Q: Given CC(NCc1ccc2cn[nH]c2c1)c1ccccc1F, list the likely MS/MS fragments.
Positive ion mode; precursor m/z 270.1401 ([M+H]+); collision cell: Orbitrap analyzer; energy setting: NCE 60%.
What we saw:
#mz | I
131.0601 | 100
103.0540 | 91
123.0602 | 32
95.0489 | 22
77.0383 | 9
104.0492 | 6
105.0445 | 4
102.0462 | 3
